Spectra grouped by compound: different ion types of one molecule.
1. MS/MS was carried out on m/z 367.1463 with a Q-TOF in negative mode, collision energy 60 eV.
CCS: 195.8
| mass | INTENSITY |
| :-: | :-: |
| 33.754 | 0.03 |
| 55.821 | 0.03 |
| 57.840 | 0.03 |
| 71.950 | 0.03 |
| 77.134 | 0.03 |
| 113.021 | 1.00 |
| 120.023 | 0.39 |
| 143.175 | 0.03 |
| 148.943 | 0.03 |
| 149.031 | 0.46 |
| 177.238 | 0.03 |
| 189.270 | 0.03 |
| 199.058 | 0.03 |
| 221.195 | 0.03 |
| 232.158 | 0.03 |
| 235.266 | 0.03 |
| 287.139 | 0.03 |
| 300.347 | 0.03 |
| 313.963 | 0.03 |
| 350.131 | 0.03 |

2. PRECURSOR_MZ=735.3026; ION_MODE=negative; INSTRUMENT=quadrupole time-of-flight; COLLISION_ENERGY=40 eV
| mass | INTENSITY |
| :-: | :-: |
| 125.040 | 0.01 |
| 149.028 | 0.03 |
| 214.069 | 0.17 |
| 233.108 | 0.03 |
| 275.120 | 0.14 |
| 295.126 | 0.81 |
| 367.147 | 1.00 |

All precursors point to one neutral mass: 368.1536 from 367.1463 as [M-H]-; 368.1549 from 735.3026 as [2M-H]-.
- What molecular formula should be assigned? C18H22F2N2O4
- Exercise: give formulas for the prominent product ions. from the [M-H]- precursor, 199.058 C10H9F2O2-, 113.021 C6H3F2-
- Proposed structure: CC(=O)N1CCC(C(=O)N(CCC(=O)O)Cc2cccc(F)c2F)CC1
